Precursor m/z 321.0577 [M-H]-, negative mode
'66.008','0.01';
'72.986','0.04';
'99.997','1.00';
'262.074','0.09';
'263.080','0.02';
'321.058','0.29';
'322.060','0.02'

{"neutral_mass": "322.0655", "candidate_formulas": "C10H5F3N10 (-0.3 ppm), C7H14F3N4O5P (-1.3 ppm), C14H15ClN4OS (-1.7 ppm), C16H16Cl2N2O (+3.1 ppm), C15H10N6OS (+4.0 ppm); 92 CHNOPSFCl formulas within 10 ppm", "formula": "C14H15ClN4OS", "rdbe": "9", "groups": "urea, benzene ring, aryl chloride", "name": "1-[(4-chlorophenyl)(cyclobutyl)methyl]-3-(1,3,4-thiadiazol-2-yl)urea", "smiles": "O=C(Nc1nncs1)NC(c1ccc(Cl)cc1)C1CCC1", "instrument": "Bruker timsTOF Pro 2", "collision_energy": "20/40/60 eV combined", "ccs": "260.4"}
